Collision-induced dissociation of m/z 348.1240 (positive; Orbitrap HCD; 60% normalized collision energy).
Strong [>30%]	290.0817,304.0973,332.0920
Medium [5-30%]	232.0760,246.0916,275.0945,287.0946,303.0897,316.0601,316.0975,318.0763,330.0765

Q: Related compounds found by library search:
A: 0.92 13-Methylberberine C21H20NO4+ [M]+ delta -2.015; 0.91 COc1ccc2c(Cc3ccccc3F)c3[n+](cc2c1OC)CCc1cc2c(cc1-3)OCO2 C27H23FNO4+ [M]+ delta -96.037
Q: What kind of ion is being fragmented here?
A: [M]+
Q: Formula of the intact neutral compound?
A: C21H18NO4+
Q: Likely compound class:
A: Quaternary benzophenanthridine alkaloids
Q: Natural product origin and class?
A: Alkaloids; Tyrosine alkaloids
Q: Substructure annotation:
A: methoxy, benzene ring, pyridine
Q: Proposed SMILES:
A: COc1ccc2c(c[n+](C)c3c4cc5c(cc4ccc23)OCO5)c1OC
Q: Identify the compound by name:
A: chelerythrine
Q: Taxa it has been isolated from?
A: Sanguinaria canadensis, Eschscholzia californica, Chelidonium majus, Zanthoxylum nitidum and 39 more
